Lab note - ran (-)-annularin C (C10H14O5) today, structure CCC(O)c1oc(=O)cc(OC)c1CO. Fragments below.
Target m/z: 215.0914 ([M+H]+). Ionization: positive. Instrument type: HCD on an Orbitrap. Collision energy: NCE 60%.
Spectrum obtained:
43.0178 [11] | 53.0384 [24] | 57.0333 [29] | 65.0384 [18] | 67.0540 [17] | 68.9968 [100] | 77.0383 [12] | 79.0540 [17] | 81.0332 [14] | 83.0488 [29] | 91.0540 [35] | 95.0489 [35] | 97.0280 [12] | 111.0437 [12] | 123.0439 [14]
